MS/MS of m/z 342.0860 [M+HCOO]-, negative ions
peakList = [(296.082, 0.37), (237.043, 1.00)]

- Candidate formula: C13H16ClN3O3
- Key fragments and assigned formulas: 296.082 C13H15ClN3O3-; 237.043 C11H10ClN2O2-
- Molecule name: 2-[1-(5-chloropyridine-2-carbonyl)-3-hydroxypiperidin-3-yl]acetamide
- Annotated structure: NC(=O)CC1(O)CCCN(C(=O)c2ccc(Cl)cn2)C1
- MS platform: Bruker timsTOF Pro 2
- CE: 20 eV
- Collision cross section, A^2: 173.1
